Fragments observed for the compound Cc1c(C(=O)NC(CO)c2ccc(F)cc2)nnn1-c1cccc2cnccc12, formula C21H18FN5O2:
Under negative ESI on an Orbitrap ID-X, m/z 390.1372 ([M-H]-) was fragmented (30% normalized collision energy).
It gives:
```
120.026 2 "C7H3FN-"
121.046 4 "C8H6F-"
121.077 4
143.061 7
150.036 3 "C8H5FNO-"
180.047 13 "C9H7FNO2-"
181.077 100
196.065 10
209.083 17 "C12H9N4-"
223.076 9
304.127 6
```
